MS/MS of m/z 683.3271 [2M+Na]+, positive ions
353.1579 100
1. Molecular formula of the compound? C17H22N4O3
2. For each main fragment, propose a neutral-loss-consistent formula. 353.1579 C17H22N4NaO3+
3. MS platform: Bruker timsTOF Pro 2
4. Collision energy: 40 eV
5. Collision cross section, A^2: 249.6
